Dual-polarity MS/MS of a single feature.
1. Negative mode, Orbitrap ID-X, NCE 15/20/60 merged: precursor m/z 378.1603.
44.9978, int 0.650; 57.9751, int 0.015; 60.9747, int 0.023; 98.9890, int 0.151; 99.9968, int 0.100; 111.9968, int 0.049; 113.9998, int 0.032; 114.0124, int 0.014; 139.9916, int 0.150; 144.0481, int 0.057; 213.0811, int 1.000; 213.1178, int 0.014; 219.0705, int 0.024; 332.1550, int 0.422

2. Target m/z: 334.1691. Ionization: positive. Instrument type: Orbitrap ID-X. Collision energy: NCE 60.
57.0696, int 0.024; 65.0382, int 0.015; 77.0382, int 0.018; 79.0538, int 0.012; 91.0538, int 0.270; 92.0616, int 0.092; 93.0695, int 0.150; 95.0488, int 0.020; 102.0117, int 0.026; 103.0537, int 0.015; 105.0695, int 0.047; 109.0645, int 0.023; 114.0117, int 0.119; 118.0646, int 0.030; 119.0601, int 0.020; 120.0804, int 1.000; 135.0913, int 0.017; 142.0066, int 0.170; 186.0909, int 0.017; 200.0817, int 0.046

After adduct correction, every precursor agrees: 333.1621 from 378.1603 as [M+HCOO]-; 333.1618 from 334.1691 as [M+H]+.
Question: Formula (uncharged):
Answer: C16H23N5OS
Question: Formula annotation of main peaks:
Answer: from the [M+HCOO]- precursor, 213.0811 C8H13N4OS-, 144.0481 C6H10NOS-, 139.9916 C4H2N3OS-, 99.9968 C2H2N3S-, 98.9890 C2HN3S-
Question: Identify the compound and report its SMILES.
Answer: Cc1ccc(CNn2cnnc2SCC(=O)NC(C)(C)C)cc1
